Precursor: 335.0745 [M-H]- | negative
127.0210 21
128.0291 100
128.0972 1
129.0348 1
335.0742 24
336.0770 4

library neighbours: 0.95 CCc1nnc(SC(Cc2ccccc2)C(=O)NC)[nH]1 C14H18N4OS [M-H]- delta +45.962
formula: C15H17ClN4OS
precursor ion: C15H16ClN4OS-
groups: lactam; thioether; benzene ring; aryl chloride
smiles: CCc1nnc(SC2CCCN(c3ccccc3Cl)C2=O)[nH]1
instrument: Bruker timsTOF Pro 2
collision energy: 20 eV
ccs: 175.4
